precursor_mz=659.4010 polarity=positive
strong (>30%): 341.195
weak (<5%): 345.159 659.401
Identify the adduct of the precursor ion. [2M+Na]+
Monoisotopic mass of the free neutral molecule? 318.2056
MolecularFormula: C17H26N4O2
Formula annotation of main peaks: 341.195 C17H26N4NaO2+
MS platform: Bruker timsTOF Pro 2
Energy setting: 20 eV
CCS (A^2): 257.4
